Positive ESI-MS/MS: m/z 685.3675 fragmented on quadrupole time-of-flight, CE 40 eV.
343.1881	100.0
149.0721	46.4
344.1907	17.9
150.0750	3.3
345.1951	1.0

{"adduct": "[2M+H]+", "neutral_mass": "342.1804", "formula": "C17H22N6O2", "smiles": "CN(C)c1ccc(C(=O)NC2CCCN(c3ccnn3C)C2=O)cn1"}
